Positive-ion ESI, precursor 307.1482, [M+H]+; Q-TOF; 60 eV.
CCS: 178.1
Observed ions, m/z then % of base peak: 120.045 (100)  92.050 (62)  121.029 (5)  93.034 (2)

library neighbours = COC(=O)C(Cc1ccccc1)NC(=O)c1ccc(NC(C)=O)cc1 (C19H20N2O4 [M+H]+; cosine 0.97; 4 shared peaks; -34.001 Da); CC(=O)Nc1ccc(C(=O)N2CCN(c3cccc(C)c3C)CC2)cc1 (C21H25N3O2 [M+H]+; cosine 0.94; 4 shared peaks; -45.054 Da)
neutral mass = 306.1402
candidate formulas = C24H18 (+0.2 ppm), C16H22N2O2S (+2.4 ppm), C13H20F6O (-3.0 ppm), C8H18F4N6O2 (-5.9 ppm); 32 CHNOPSFCl formulas within 10 ppm
formula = C16H22N2O2S
fragments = 120.045 C7H6NO+; 92.050 C6H6N+
smiles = C(C)(=O)Nc1ccc(C(=O)NC2CCCC2SCC)cc1
